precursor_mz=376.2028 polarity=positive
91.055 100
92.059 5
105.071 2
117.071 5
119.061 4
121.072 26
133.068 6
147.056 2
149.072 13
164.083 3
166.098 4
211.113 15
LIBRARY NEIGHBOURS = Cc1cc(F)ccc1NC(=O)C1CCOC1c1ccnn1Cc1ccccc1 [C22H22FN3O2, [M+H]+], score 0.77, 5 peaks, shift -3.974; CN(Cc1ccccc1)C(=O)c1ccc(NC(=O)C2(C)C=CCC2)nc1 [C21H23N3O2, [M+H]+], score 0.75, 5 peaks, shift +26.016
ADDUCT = [M+H]+
FORMULA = C23H25N3O2
FRAGMENTS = 211.113 C15H15O+, 149.072 C8H9N2O+, 133.068 C9H9O+, 117.071 C9H9+, 91.055 C7H7+
GROUPS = amide; benzene ring; pyrazole
SMILES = CC(NC(=O)C1CC1c1cnn(C)c1)c1cccc(OCc2ccccc2)c1
INSTRUMENT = Bruker timsTOF Pro 2
COLLISION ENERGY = 40 eV
CCS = 188.6
